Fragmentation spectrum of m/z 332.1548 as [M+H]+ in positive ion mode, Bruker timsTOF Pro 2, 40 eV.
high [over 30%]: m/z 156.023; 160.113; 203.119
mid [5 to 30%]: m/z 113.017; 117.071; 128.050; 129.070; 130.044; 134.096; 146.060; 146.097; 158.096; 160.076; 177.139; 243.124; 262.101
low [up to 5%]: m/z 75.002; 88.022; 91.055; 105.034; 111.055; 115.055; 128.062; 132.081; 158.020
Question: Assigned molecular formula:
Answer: C16H21N5OS
Question: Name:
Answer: 3-(5-ethyl-1,3,4-thiadiazol-2-yl)-1-(1-methyl-2-phenylpyrrolidin-3-yl)urea
Question: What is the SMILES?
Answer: CCc1nnc(NC(=O)NC2CCN(C)C2c2ccccc2)s1
